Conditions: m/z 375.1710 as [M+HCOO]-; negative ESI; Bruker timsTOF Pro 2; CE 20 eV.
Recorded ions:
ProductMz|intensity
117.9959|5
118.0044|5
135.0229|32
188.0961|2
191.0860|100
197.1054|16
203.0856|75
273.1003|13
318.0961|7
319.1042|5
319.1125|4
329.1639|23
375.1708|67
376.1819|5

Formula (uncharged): C14H26N4O3S. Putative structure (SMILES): S(=O)(CCNC(=O)NCCc1nc(C(C)C)no1)C(C)(C)C.
